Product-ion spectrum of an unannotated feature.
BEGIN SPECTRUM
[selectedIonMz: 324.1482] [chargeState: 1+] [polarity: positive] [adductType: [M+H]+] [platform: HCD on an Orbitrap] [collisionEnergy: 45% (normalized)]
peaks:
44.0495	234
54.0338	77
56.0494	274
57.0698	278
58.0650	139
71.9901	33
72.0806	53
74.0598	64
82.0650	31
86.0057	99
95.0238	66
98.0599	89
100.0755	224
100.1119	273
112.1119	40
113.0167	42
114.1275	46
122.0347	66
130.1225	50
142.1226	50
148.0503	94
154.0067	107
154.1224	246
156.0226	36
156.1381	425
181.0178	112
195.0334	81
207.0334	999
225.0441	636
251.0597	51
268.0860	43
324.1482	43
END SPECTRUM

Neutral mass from [M+H]+: 324.1482 - 1.0073 = 323.1409 Da.
16 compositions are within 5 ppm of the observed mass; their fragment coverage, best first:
C14H21N5O2S -2.1 ppm, 100%
C14H27ClNO3P -2.4 ppm, 89%
C15H27Cl2NO2 -3.0 ppm, 89%
C11H19F2N5O4 +1.3 ppm, 79%
C8H20F3N5O5 -2.3 ppm, 61%
A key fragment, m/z 154.0067, matches C5H4N3OS+ derived from C14H21N5O2S and has no counterpart in C15H27Cl2NO2.
Of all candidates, C14H21N5O2S explains the product ions best (-2.1 ppm, RDBE 7).
Identify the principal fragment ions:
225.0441 C8H9N4O2S+, loss of C6H13N
207.0334 C8H7N4OS+, loss of C6H15NO
156.1381 C9H18NO+, loss of C5H4N4OS
154.1224 C9H16NO+, loss of C5H6N4OS
100.1119 C6H14N+, loss of C8H8N4O2S
57.0698 C4H9+, loss of C10H13N5O2S; butyl cation
56.0494 C3H6N+, loss of C11H16N4O2S
Structural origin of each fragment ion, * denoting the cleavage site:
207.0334 *CC(*)CNc1nnc(-c2ccon2)s1
156.1381 *CC1CN(CC(C)C)CCO1
154.1224 *CC1CN(CC(C)C)CCO1
57.0698 *CC(C)C
The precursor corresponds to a C14H21N5O2S species with structure CC(C)CN1CCOC(CNc2nnc(-c3ccon3)s2)C1.
